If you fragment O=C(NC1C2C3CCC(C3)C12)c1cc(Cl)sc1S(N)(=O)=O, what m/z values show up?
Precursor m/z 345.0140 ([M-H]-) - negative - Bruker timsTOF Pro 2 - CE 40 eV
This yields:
[77.9663,25.8]
[80.9813,22.2]
[159.9535,100.0]
[187.0590,2.4]
[195.9305,25.6]
[345.0151,3.8]
